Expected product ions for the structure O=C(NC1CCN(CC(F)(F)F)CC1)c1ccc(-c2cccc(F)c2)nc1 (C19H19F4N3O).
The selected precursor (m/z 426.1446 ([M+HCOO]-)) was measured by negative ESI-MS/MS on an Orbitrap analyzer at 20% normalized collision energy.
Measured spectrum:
(380.1375,100)
(44.9977,7)
